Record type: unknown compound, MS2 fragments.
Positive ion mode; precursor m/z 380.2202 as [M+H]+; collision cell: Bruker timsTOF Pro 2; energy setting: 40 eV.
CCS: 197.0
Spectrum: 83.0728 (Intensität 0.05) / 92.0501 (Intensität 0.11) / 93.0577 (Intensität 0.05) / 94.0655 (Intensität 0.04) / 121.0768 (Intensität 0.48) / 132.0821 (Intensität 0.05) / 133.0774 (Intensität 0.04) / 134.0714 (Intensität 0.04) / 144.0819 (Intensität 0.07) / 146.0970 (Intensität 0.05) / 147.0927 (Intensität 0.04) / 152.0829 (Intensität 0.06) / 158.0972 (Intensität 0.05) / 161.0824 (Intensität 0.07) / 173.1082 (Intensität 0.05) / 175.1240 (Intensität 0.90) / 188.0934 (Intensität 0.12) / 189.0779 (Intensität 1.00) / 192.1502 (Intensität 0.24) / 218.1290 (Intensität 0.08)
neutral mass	379.2121
formula	C20H25N7O
smiles	Cc1cc(C)n2nc(CC(=O)NC3CCN(Cc4ccccn4)CC3)nc2n1
